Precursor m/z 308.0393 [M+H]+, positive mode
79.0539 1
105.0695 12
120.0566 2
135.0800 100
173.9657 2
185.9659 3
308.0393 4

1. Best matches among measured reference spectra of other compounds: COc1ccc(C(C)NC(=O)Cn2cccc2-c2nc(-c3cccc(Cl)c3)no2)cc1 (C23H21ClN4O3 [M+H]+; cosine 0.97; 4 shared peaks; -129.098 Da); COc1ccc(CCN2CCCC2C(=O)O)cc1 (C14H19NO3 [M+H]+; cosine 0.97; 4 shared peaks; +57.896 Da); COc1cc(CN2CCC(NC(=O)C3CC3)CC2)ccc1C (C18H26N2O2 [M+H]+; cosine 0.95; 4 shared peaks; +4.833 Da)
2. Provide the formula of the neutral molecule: C13H14BrN3O
3. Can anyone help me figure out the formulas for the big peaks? 135.0800 C9H11O+, 105.0695 C8H9+
4. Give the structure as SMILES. COc1cccc(CCNc2ncc(Br)cn2)c1
5. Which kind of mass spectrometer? Orbitrap ID-X
6. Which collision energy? NCE 30%
